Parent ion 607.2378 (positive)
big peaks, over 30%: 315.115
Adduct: [2M+Na]+. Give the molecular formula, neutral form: C15H20N2O2S. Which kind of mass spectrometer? Bruker timsTOF Pro 2. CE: 60 eV. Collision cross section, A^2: 235.8.
